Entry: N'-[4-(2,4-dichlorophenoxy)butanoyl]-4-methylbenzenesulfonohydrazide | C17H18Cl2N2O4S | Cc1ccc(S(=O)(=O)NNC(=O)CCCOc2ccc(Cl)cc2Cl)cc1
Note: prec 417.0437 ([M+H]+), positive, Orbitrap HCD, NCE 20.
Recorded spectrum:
1) pk 69.033 53 "C4H5O+"
2) pk 79.021 6
3) pk 99.055 3 "C4H7N2O+"
4) pk 100.063 4 "C4H8N2O+"
5) pk 139.021 4 "C7H7OS+"
6) pk 157.031 2 "C7H9O2S+"
7) pk 174.971 2 "C7H5Cl2O+"
8) pk 188.986 6 "C8H7Cl2O+"
9) pk 230.997 100 "C10H9Cl2O2+"
10) pk 249.008 13
11) pk 255.080 29 "C11H15N2O3S+"
